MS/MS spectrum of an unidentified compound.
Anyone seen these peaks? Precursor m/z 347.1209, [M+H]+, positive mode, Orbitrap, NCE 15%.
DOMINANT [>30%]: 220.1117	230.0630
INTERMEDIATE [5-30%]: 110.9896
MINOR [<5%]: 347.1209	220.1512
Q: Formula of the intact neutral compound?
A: C21H18N2OS
Q: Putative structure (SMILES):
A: O=C(NCC(c1ccccc1)c1c[nH]c2ccccc12)c1cccs1
Q: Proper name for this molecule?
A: N-[2-(1H-indol-3-yl)-2-phenylethyl]thiophene-2-carboxamide
